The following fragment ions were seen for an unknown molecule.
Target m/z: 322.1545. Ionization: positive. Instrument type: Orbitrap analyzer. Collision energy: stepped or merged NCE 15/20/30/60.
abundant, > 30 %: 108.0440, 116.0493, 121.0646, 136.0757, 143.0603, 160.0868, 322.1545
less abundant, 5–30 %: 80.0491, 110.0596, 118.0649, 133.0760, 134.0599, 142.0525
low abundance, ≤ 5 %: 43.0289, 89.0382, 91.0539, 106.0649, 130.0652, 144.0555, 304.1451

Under [M+H]+, neutral M equals 322.1545 - 1.0073 = 321.1472 Da.
A 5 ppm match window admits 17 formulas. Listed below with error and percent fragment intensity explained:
C9H17F2N9O2 -0.3 ppm, 55%
C14H20ClN7 +1.1 ppm, 90%
C19H19N3O2 -1.6 ppm, 100%
C10H21FN7O2P -1.9 ppm, 91%
C12H16FN9O +3.2 ppm, 100%
Result: C19H19N3O2 (-1.6 ppm, RDBE 12). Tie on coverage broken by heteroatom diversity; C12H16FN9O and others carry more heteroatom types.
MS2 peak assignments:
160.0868 C9H10N3+, loss of C10H10O2
143.0603 C9H7N2+, loss of C10H13NO2
136.0757 C8H10NO+, loss of C11H10N2O
121.0646 C8H9O+, loss of C11H11N3O; methoxybenzyl
116.0493 C8H6N+, loss of C11H14N2O2
Structural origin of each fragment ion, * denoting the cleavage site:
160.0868 *NN=Cc1c[nH]c2ccccc12
143.0603 *N=Cc1c[nH]c2ccccc12
121.0646 *Cc1ccc(OC)cc1
116.0493 *c1c[nH]c2ccccc12
The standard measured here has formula C19H19N3O2 and structure COc1ccc(CCC(=O)NN=Cc2c[nH]c3ccccc23)cc1.
